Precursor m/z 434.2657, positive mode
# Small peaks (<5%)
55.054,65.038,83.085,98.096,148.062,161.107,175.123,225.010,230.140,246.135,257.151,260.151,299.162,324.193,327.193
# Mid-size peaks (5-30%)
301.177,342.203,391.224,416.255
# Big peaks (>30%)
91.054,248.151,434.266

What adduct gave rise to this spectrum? [M+H]+. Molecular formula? C24H31N7O. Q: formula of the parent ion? C24H32N7O+. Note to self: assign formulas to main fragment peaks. 416.255 C24H30N7+, 391.224 C22H27N6O+, 342.203 C17H24N7O+, 327.193 C17H23N6O+, 301.177 C15H21N6O+, 230.140 C12H16N5+, 148.062 C6H6N5+, 91.054 C7H7+. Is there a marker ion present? 91.054 = benzyl/tropylium. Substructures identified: amide, tertiary amine, benzene ring, piperidine, piperazine, pyrazole, pyrimidine. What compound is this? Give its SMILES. CC1CCN(c2nc(C(=O)N3CCN(Cc4ccccc4)CC3)nc3c2cnn3C)CC1. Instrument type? Orbitrap ID-X. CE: NCE 20/45/60 merged.
